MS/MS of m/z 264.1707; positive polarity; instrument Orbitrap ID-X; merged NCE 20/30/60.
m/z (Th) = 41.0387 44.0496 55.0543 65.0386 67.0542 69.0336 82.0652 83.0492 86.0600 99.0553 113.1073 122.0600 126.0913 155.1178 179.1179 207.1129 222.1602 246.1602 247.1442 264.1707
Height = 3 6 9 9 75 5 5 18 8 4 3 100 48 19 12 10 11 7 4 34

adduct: [M+H]+
formula: C14H21N3O2
smiles: CC1(C)CC(=O)NCCN1Cc1ncc(C2CC2)o1
